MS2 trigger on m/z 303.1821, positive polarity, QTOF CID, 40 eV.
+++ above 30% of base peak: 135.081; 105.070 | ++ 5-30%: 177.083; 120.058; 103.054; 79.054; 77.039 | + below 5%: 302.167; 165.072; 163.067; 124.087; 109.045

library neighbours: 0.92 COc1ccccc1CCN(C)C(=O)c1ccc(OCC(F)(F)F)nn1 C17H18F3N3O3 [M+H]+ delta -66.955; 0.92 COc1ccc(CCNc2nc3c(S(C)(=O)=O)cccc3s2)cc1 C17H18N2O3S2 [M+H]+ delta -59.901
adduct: [M+H]+
formula: C16H22N4O2
fragments: 135.081 C9H11O+, 105.070 C8H9+, 103.054 C8H7+, 79.054 C6H7+, 77.039 C6H5+
smiles: c1ccc(C(C)NC(=O)CNCCn2cccn2)c(OC)c1
